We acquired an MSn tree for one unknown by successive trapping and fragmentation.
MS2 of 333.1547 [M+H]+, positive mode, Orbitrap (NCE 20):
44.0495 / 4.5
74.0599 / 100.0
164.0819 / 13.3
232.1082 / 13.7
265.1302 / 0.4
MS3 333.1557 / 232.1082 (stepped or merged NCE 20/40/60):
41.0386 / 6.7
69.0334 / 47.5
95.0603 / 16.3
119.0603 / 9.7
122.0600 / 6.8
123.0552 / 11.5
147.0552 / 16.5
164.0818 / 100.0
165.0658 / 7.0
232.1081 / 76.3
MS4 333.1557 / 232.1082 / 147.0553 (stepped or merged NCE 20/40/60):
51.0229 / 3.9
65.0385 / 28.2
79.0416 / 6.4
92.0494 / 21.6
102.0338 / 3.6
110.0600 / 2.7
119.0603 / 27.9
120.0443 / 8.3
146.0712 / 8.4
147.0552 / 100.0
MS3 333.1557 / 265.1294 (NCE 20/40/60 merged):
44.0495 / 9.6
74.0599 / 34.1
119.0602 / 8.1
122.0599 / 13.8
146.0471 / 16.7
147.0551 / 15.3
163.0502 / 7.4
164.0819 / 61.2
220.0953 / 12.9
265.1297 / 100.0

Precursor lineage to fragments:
C16H21N4O4+, minus C4H7NO2 gives C12H14N3O2+, minus C4H7NO gives C8H7N2O+
C16H21N4O4+, minus C4H4O gives C12H17N4O3+
Suggest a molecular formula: C16H20N4O4. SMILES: COCC(N)C(=O)Nc1ccc(OCc2noc(C3CC3)n2)cc1. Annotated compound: 2-amino-N-{4-[(5-cyclopropyl-1,2,4-oxadiazol-3-yl)methoxy]phenyl}-3-methoxypropanamide.
